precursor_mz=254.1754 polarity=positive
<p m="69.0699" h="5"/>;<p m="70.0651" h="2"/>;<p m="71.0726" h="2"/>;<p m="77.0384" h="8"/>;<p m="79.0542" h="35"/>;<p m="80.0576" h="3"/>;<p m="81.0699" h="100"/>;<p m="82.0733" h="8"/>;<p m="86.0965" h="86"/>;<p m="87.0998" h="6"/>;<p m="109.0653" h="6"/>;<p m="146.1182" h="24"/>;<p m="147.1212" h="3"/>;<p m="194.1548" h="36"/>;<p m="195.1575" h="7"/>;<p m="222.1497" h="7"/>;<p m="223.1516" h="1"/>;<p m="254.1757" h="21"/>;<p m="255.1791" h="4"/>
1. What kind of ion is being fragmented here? [M+H]+
2. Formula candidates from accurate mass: C14H23NO3 (+1.3 ppm), C7H23N7OS (-1.4 ppm), C12H25F2NS (+2.2 ppm), C8H24N5O2P (+5.4 ppm), C7H20FN7O2 (+7.4 ppm); 8 CHNOPSFCl formulas within 10 ppm
3. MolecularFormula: C14H23NO3
4. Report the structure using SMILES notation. COC(=O)C(NC(=O)C1CC=CCC1)C(C)(C)C
5. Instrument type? Bruker timsTOF Pro 2
6. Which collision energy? 20/40/60 eV combined
7. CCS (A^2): 157.9
